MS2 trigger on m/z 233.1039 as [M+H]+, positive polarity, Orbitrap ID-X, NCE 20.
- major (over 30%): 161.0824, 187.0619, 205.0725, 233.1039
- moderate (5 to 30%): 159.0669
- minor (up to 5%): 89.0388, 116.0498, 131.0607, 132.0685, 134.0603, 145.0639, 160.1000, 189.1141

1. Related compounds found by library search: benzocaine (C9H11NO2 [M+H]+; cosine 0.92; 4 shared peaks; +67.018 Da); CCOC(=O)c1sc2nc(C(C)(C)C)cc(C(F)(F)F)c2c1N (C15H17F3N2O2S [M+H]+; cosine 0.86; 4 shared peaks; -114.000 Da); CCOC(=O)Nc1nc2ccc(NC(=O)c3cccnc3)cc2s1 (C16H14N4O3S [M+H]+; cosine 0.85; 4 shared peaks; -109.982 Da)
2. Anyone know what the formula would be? C11H12N4O2
3. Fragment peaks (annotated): 205.0725 C9H9N4O2+; 187.0619 C9H7N4O+; 161.0824 C8H9N4+; 159.0669 C8H7N4+
4. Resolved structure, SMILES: CCOC(=O)NNc1nncc2ccccc12
5. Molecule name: todralazine
